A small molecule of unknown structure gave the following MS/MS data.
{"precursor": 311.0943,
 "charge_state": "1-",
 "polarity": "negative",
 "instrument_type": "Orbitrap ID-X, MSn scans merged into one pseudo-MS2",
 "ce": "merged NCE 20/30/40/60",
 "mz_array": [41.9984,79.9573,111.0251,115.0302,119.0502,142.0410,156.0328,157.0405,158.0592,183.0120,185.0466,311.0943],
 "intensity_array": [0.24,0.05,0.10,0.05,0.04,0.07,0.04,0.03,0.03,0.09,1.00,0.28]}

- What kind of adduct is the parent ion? [M-H]-
- Neutral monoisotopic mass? 312.1023
- From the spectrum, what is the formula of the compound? C16H13FN4O2
- Structure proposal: COc1ccc(F)cc1C(=O)Nc1cccc(-c2ncn[nH]2)c1
